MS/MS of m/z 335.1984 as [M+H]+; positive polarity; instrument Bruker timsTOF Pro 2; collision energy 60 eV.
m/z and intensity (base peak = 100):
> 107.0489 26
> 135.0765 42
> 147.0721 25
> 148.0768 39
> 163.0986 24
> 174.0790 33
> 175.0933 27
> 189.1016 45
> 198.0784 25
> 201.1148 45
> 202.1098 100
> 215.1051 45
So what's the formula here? C19H22N6. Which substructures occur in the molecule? aniline nitrogen, benzene ring, pyrrolidine, pyrazole, pyrimidine. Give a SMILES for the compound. Cc1cc(N)n(-c2cc(N3CCCC3Cc3ccccc3)ncn2)n1.
